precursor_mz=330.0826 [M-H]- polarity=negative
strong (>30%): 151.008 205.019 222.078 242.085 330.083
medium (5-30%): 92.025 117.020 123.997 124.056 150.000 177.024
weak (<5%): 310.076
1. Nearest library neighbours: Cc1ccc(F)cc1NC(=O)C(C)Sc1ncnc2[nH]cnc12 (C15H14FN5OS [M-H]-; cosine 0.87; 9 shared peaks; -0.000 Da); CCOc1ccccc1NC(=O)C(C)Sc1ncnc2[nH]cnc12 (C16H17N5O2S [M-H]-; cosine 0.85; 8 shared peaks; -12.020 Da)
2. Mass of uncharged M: 331.0903
3. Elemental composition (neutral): C15H14FN5OS
4. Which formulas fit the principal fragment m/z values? 310.076 C15H12N5OS-; 205.019 C8H5N4OS-; 177.024 C7H5N4S-; 151.008 C5H3N4S-; 124.056 C7H7FN-; 117.020 C5HN4-
5. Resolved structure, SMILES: Cc1ccc(NC(=O)C(C)Sc2ncnc3[nH]cnc23)c(F)c1
6. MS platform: Bruker timsTOF Pro 2
7. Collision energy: 20/40/60 eV combined
8. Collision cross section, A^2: 176.4
